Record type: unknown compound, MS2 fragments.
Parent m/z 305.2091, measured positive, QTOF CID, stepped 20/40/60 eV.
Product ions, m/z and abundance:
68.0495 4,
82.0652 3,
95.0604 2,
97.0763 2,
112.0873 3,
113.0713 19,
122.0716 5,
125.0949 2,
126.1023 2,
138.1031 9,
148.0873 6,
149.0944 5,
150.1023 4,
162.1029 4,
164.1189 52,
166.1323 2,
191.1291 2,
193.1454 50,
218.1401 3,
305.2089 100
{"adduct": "[M+H]+", "formula": "C15H24N6O", "smiles": "CC(C)c1nc2n(n1)CC(NCc1nnc(C(C)C)o1)CC2"}
